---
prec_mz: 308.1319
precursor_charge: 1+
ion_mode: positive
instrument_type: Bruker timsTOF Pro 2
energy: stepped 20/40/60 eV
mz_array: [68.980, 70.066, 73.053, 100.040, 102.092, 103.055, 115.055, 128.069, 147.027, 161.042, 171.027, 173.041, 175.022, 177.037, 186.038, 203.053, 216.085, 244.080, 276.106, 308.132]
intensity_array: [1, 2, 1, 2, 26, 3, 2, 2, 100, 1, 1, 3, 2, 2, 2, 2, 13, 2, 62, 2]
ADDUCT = [M+H]+
FORMULA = C16H21NO3S
SMILES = CCN(CC(OC)OC)C(=O)Cc1csc2ccccc12
